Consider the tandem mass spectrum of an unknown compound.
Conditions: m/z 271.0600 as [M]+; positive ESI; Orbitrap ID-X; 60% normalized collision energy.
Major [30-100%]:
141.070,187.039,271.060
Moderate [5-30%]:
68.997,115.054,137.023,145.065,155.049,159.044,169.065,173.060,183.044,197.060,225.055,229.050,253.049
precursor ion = C15H11O5+
fragments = 253.049 C15H9O4+, 225.055 C14H9O3+
formula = C15H11O5+
class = Phenylpropanoids and polyketides > Flavonoids
np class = Shikimates and Phenylpropanoids > Flavonoids > Anthocyanidins
groups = phenol, benzene ring
smiles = Oc1cc(O)c2ccc(-c3ccc(O)c(O)c3)[o+]c2c1
name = Luteolinidin
